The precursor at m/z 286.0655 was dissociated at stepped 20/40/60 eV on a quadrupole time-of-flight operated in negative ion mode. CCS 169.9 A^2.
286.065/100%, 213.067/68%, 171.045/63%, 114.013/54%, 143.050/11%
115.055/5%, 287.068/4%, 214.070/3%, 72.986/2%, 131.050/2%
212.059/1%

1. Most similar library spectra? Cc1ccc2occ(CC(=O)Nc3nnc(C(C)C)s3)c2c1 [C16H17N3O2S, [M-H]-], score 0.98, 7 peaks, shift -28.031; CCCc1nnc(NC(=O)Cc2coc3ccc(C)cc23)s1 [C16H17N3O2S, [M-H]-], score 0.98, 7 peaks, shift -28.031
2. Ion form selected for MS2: [M-H]-
3. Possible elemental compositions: C14H13N3O2S (-0.2 ppm), C9H16F3N3S2 (-3.5 ppm), C8H15F2N3O4S (-8.2 ppm); 40 CHNOPSFCl formulas within 10 ppm
4. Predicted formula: C14H13N3O2S
5. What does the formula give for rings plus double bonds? 10
6. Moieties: amide, benzene ring, furan
7. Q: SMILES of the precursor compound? Cc1ccc2occ(CC(=O)Nc3nnc(C)s3)c2c1
